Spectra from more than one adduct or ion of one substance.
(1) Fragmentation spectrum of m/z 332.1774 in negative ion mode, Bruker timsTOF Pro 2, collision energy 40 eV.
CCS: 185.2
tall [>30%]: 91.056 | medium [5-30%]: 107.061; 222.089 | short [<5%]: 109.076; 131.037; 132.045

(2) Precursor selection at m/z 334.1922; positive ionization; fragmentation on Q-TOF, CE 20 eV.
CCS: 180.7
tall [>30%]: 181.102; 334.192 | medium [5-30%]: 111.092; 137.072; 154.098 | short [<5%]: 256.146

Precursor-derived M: 333.1847 from 332.1774 as [M-H]-, 333.1849 from 334.1922 as [M+H]+.
Neutral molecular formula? C21H23N3O
Dominant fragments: from the [M-H]- precursor, 131.037 C8H5NO-, 109.076 C6H9N2-, 107.061 C6H7N2-, 91.056 C7H7-
Output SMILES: N#CC1CCN(C(=O)NC(Cc2ccccc2)c2ccccc2)CC1
